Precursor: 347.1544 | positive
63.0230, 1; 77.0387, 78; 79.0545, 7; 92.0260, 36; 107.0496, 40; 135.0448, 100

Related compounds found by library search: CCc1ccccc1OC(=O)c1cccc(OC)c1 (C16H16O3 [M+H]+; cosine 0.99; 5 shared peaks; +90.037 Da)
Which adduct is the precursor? [M+H]+
Formula: C17H22N4O2S
What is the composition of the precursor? C17H23N4O2S+
Label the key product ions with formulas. 135.0448 C8H7O2+; 107.0496 C7H7O+; 79.0545 C6H7+; 77.0387 C6H5+
Name: 1-(3-ethyl-1,2,4-thiadiazol-5-yl)-4-(4-methoxybenzoyl)-1,4-diazepane
SMILES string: CCc1nsc(N2CCCN(C(=O)c3ccc(OC)cc3)CC2)n1
Instrument: Bruker timsTOF Pro 2
CE: 60 eV
Collision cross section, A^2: 176.8
